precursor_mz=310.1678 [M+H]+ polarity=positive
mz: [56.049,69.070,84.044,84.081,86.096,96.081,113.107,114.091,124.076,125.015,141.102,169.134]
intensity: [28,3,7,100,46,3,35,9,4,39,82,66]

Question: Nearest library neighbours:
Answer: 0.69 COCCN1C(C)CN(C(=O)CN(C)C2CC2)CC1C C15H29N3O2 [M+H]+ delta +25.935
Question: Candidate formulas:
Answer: C16H24ClN3O (-0.9 ppm), C14H28FNOS2 (+2.9 ppm), C13H25ClFN3O2 (-4.6 ppm); 9 CHNOPSFCl formulas within 5 ppm
Question: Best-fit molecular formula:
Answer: C16H24ClN3O
Question: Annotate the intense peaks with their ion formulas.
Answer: 169.134 C9H17N2O+, 141.102 C7H13N2O+, 84.081 C5H10N+
Question: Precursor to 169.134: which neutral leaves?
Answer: C7H8ClN
Question: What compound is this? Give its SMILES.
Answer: NC(CCNCc1ccc(Cl)cc1)C(=O)N1CCCCC1
Question: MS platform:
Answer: Orbitrap ID-X
Question: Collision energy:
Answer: NCE 60%
